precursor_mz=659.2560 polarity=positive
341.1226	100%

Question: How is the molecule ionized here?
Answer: [2M+Na]+
Question: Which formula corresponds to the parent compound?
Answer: C15H18N4O4
Question: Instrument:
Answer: Bruker timsTOF Pro 2
Question: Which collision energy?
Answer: 20 eV
Question: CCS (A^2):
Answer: 248.4
